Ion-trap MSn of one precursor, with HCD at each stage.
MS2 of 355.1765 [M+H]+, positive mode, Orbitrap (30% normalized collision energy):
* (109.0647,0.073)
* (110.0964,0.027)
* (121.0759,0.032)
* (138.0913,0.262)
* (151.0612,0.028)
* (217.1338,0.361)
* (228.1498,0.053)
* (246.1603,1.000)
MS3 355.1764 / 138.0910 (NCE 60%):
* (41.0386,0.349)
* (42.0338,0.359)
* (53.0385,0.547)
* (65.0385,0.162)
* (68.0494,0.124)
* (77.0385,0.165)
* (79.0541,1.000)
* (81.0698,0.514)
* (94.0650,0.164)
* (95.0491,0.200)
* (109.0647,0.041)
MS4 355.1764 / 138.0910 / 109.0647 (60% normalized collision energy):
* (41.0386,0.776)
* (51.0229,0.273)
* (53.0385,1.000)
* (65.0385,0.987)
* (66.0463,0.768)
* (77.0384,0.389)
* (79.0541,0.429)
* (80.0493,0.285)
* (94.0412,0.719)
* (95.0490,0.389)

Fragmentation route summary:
C19H23N4O3+, minus C11H11N3O2 gives C8H12NO+, minus CH3N gives C7H9O+
{"formula": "C19H22N4O3", "smiles": "Cc1oncc1C(=O)Nc1ccc(NC(=O)C2CC23CCNCC3)cc1"}
